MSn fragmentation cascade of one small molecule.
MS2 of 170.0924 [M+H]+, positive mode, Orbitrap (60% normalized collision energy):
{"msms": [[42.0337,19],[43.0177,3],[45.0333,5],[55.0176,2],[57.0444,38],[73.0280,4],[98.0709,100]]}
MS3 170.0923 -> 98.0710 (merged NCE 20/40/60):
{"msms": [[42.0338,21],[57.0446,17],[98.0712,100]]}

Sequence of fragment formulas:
C7H12N3O2+ -(C3H4O2)-> C4H8N3+
Formula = C7H11N3O2
Smiles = Cc1nc(C)n(CCC(=O)O)n1
